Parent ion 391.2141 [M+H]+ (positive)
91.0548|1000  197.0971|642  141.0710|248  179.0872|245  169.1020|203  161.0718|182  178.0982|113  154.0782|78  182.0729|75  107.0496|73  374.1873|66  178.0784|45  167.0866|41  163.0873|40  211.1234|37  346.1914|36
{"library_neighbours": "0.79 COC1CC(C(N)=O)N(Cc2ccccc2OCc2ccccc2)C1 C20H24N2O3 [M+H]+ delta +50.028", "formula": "C23H26N4O2", "fragments": "197.0971 C14H13O+, 179.0872 C14H11+, 169.1020 C13H13+, 141.0710 C11H9+, 91.0548 C7H7+", "smiles": "NC(=O)c1cnn2c1CC(CNCc1cccc(OCc3ccccc3)c1)CC2", "instrument": "Bruker timsTOF Pro 2", "collision_energy": "40 eV", "ccs": "191.8"}
